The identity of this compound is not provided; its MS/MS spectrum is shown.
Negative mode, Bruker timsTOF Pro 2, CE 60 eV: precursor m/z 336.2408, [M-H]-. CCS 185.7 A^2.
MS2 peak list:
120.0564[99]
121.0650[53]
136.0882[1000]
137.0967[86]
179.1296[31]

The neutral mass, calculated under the [M-H]- assumption, is 336.2408 + 1.0073 = 337.2481 Da.
Searched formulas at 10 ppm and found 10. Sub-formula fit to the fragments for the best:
C17H31N5O2 +0.9 ppm, 100%
C15H30F3N5 +8.1 ppm, 7%
C12H29F2N9 -9.9 ppm, 11%
Final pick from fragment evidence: C17H31N5O2, at +0.9 ppm, RDBE 5.
Observed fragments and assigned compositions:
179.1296 C9H15N4-, loss of C8H15NO2
136.0882 C7H10N3-, loss of C10H20N2O2
120.0564 C6H6N3-, loss of C11H24N2O2
Answer: C17H31N5O2, CCC(CC)(CNC(=O)N1CCn2c(C(C)C)nnc2C1C)OC
